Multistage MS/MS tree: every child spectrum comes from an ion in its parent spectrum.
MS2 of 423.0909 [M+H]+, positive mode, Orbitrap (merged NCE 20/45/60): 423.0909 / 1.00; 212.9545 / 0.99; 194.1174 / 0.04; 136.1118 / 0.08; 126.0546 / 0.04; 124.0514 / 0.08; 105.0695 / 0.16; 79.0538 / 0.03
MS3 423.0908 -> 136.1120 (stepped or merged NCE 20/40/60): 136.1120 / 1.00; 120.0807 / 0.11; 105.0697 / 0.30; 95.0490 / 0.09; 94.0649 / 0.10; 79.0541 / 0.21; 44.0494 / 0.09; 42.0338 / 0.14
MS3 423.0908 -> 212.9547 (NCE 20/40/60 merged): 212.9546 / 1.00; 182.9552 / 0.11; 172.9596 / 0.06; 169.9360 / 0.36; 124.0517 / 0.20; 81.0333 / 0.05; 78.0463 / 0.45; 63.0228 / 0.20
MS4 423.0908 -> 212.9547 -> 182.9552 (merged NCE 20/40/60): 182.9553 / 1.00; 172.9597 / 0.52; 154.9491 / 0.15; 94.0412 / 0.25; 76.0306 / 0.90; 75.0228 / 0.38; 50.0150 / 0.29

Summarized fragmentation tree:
C19H24BrN2O4+ -(C10H10BrNO4)-> C9H14N+
C19H24BrN2O4+ -(C11H18N2O2)-> C8H6BrO2+
Question: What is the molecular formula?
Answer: C19H23BrN2O4
Question: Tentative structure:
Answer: C12CCC(CC3(C1)CN(C)C(=O)CO3)N2C(=O)c1cc(OC)ccc1Br
